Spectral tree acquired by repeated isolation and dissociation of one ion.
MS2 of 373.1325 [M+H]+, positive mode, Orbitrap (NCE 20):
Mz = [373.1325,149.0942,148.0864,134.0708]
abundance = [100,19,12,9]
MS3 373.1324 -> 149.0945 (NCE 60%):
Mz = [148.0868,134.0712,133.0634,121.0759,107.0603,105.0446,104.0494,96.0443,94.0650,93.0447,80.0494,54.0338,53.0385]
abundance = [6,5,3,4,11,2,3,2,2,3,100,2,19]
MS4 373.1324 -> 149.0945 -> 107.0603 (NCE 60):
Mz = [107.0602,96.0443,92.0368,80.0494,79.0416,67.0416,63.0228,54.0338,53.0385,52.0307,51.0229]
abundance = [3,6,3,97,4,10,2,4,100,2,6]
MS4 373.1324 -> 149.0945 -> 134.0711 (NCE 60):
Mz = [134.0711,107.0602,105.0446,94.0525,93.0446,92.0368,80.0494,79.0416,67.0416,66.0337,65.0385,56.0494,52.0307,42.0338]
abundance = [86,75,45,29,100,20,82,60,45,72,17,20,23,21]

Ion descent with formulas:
C18H21N4O3S+ -(C10H10NO3S)-> C8H11N3+ -(C2H4N)-> C6H7N2+
C18H21N4O3S+ -(C10H10NO3S)-> C8H11N3+ -(CH3)-> C7H8N3+
- What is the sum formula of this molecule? C18H20N4O3S
- Can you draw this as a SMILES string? Cc1ncc(NS(=O)(=O)c2ccc3c(c2)CCCC(=O)N3)c(C2CC2)n1
